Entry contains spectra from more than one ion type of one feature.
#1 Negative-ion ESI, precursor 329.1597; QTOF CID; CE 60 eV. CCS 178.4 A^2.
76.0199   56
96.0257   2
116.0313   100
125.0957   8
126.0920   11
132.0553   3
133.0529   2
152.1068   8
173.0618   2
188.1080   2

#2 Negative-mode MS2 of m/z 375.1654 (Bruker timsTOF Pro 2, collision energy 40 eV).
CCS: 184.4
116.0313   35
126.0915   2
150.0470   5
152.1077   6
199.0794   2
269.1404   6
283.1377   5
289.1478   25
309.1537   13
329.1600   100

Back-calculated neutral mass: 330.1670 from 329.1597 as [M-H]-; 330.1672 from 375.1654 as [M+HCOO]-.
Q: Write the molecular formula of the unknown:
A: C15H21F3N4O
Q: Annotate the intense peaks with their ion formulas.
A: from the [M-H]- precursor, 126.0920 C7H12NO-, 125.0957 C8H13O-
Q: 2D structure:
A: O=C(NCc1nnc2n1CCC(C(F)(F)F)C2)C1CCCCC1
